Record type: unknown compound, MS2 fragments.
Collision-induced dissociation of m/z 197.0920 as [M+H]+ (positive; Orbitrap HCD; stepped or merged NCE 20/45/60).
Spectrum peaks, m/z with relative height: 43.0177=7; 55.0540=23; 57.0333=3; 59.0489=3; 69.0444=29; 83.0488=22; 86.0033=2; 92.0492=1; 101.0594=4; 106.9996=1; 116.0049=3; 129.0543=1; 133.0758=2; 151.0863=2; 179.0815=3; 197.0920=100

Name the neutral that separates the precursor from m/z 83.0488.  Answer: C4H6N2O2
Neutral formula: C9H12N2O3
In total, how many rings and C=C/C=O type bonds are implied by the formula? 5
Which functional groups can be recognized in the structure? carboxylic acid; imidazole
Tentative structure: O=C(O)C1CCC(Cn2ccnc2)O1
